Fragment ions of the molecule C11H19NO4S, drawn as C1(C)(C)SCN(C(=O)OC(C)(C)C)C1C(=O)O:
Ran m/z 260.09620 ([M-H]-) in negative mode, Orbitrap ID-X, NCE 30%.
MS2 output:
170.11788,100 = C9H16NO2- / 96.04488,62 = C5H6NO- / 73.06531,55 = C4H9O- / 57.03406,7 = C3H5O- / 260.09531,2 = C11H18NO4S- / 114.05544,2 = C5H8NO2-
